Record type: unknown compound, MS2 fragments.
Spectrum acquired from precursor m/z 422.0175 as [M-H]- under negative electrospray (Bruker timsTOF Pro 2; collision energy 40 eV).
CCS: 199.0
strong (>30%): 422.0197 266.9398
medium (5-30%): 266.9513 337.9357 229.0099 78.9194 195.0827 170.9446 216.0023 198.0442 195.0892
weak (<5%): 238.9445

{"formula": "C17H18BrN3O3S", "smiles": "O=C(Nc1nc(CN2CCCCC2)cs1)c1cc(Br)c2c(c1)OCO2"}
